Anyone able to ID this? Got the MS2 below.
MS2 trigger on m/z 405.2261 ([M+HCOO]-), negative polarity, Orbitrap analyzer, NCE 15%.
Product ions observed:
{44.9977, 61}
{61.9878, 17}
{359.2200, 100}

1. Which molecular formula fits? C18H28N6O2
2. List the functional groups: amide, tertiary amine, morpholine, pyrazole
3. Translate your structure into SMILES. Cn1cc(C(=O)Nc2cnn(CCN3CCOCC3)c2)c(C(C)(C)C)n1
4. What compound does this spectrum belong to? 3-tert-butyl-1-methyl-N-{1-[2-(morpholin-4-yl)ethyl]-1H-pyrazol-4-yl}-1H-pyrazole-4-carboxamide
